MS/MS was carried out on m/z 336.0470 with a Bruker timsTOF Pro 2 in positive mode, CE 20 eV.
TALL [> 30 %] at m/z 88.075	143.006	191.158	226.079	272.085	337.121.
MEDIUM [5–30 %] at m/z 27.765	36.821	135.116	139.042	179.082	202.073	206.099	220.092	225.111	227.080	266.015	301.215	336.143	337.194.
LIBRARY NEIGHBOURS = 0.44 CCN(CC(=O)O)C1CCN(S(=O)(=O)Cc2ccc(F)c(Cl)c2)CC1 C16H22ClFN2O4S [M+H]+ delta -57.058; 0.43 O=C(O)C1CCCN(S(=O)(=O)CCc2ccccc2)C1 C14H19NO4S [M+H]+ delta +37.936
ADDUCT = [M+H]+
NEUTRAL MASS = 335.0394
CANDIDATE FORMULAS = C13H15ClFNO4S (+0.9 ppm), C13H8F2N5O2P (+4.0 ppm), C10H13ClF3NO6 (+4.1 ppm); 96 CHNOPSFCl formulas within 10 ppm
FORMULA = C13H15ClFNO4S
FRAGMENTS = 143.006 C7H5ClF+; 88.075 C4H10NO+
SMILES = O=C(O)C1CCCCN1S(=O)(=O)Cc1c(F)cccc1Cl
